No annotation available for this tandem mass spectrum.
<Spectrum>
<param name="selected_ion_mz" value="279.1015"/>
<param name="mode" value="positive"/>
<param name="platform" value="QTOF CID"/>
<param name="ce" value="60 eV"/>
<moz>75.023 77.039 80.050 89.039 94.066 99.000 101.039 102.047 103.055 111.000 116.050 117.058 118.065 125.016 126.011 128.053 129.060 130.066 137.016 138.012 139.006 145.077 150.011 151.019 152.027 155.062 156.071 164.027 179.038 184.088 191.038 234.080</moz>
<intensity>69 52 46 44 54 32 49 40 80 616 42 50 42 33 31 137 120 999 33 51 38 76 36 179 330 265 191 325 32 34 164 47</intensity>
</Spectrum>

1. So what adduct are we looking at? [M+H]+
2. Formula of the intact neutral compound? C13H15ClN4O
3. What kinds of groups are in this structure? amide; aniline nitrogen; benzene ring; pyrazole; aryl chloride
4. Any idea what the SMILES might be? Cc1cc(NC(C)C(N)=O)nn1-c1cccc(Cl)c1
